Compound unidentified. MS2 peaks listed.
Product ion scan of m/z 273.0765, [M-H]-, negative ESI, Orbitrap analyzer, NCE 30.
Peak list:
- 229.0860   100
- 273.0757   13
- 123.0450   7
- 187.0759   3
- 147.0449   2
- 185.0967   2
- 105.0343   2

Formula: C15H14O5
Smiles: c1(Oc2cc(C)cc(O)c2)cc(C)c(C(=O)O)c(O)c1
Name: 10-deoxygerfelin
